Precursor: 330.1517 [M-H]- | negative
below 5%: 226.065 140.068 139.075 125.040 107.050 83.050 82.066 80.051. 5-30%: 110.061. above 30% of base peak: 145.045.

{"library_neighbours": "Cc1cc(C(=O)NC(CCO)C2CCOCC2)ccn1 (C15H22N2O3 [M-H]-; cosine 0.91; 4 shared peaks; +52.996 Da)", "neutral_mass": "331.1584", "candidate_formulas": "C11H24ClF2N5O2 (+1.0 ppm), C19H22FNO3 (+1.8 ppm), C9H23F2N7O2S (-3.7 ppm), C14H20F3N5O (-9.1 ppm); 41 CHNOPSFCl formulas within 10 ppm", "formula": "C19H22FNO3", "precursor_ion": "C19H21FNO3-", "groups": "amide; alcohol; benzene ring; aryl fluoride", "name": "4-fluoro-N-[3-hydroxy-1-(oxan-4-yl)propyl]naphthalene-1-carboxamide", "smiles": "c1cc(C(=O)NC(CCO)C2CCOCC2)c2ccccc2c1F", "instrument": "Bruker timsTOF Pro 2", "collision_energy": "60 eV", "ccs": "181.0"}
